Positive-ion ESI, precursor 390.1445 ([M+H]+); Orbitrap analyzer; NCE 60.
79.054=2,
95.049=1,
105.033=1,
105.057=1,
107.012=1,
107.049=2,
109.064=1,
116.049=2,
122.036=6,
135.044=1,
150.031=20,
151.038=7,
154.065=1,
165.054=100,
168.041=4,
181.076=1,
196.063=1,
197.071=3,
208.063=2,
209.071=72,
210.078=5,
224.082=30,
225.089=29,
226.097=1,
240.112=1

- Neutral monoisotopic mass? 389.1376
- What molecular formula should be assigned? C22H19N3O4
- Functional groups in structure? amide, methoxy, benzene ring, pyridine
- Molecular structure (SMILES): COc1cccc(OC)c1C(=O)NCc1ccc(-c2nc3ncccc3o2)cc1
